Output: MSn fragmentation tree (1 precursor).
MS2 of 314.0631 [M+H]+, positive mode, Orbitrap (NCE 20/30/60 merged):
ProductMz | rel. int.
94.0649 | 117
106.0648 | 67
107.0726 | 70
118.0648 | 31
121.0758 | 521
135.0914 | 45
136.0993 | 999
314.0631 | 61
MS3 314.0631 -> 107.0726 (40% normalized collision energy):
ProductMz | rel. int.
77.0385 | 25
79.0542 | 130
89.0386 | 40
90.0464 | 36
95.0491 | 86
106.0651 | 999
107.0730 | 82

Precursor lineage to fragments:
C12H16N3O3S2+ -(C5H7N2O3S2)-> C7H9N+
Which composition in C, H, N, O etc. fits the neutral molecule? C12H15N3O3S2
Tentative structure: COc1cc(S(=O)(=O)Nc2ccccc2N(C)C)sn1
